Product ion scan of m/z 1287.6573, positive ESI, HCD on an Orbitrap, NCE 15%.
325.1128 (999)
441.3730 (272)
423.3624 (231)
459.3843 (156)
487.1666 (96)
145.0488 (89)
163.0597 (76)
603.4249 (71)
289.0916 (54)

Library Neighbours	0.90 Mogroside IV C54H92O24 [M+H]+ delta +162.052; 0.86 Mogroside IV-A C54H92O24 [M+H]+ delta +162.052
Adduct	[M+H]+
Formula	C60H102O29
Smiles	CC(CCC(OC1OC(COC2OC(CO)C(O)C(O)C2O)C(O)C(O)C1OC1OC(CO)C(O)C(O)C1O)C(C)(C)O)C1CCC2(C)C3CC=C4C(CCC(OC5OC(CO)C(OC6OC(CO)C(O)C(O)C6O)C(O)C5O)C4(C)C)C3(C)C(O)CC12C
Name	Isomogroside V
